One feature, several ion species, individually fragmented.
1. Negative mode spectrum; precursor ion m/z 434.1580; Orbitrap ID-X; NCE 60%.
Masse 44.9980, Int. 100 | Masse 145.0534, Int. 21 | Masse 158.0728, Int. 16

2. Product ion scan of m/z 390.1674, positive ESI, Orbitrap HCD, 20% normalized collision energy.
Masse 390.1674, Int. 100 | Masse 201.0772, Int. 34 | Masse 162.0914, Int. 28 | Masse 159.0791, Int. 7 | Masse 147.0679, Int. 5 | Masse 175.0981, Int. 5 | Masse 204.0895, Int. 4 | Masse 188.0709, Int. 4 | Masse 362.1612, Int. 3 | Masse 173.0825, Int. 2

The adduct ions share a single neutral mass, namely 389.1598 from 434.1580 as [M+HCOO]-; 389.1601 from 390.1674 as [M+H]+.
Formula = C20H19N7O2
Fragments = from the [M+H]+ precursor, 201.0772 C10H9N4O+, 175.0981 C9H11N4+, 159.0791 C9H9N3+
Smiles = COc1ccc(-n2nnc(C(=O)NCc3ccnc(-n4ccnc4)c3)c2C)cc1
